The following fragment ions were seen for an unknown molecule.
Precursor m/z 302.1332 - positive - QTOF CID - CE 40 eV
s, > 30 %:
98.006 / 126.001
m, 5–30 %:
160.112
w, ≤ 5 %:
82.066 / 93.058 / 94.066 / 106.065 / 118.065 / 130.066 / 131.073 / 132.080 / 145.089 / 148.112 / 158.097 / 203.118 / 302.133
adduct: [M+H]+
neutral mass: 301.1249
precursor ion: C16H20N3OS+
fragments: 160.112 C11H14N+, 131.073 C9H9N+, 126.001 C5H4NOS+, 98.006 C4H4NS+
formula: C16H19N3OS
rdbe: 9
groups: amide; pyridine; piperidine; thiazole
smiles: Cc1ncc(C(=O)N2CCC(Cc3ccccn3)CC2)s1
